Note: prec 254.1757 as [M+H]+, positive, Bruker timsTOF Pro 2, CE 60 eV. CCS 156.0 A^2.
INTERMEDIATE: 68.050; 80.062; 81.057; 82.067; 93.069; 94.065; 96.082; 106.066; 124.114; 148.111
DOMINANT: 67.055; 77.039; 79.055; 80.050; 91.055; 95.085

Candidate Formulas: C11H24FNO4 (-2.0 ppm), C14H23NO3 (+2.5 ppm), C12H25F2NS (+3.3 ppm), C9H24ClN5O (+5.9 ppm), C8H24N5O2P (+6.6 ppm); 8 CHNOPSFCl formulas within 10 ppm
Formula: C14H23NO3
Precursor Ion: C14H24NO3+
Smiles: C=CC(C)(O)C(=O)N1CCOC2(CCCCC2)C1
Name: 2-hydroxy-2-methyl-1-{1-oxa-4-azaspiro[5.5]undecan-4-yl}but-3-en-1-one
